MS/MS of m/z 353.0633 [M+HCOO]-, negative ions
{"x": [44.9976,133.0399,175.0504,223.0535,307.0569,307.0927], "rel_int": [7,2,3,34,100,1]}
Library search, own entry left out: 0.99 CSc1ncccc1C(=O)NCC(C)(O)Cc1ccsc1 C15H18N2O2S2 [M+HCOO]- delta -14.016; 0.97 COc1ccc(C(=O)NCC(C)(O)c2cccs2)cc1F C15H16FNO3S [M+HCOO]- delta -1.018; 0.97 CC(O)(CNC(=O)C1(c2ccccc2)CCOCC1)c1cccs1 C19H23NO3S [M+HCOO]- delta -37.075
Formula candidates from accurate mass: C11H12ClF3N4O (-0.2 ppm), C10H12F3N4O2P (+0.3 ppm), C14H16N2O2S2 (-0.7 ppm), C6H18ClFN6OS2 (-1.7 ppm); 40 CHNOPSFCl formulas within 5 ppm
What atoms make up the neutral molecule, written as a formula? C14H16N2O2S2
Fragment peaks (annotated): 307.0569 C14H15N2O2S2-
Which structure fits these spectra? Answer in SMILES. CSc1ncccc1C(=O)NCC(C)(O)c1cccs1
Instrument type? Orbitrap ID-X
Energy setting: 15% (normalized)
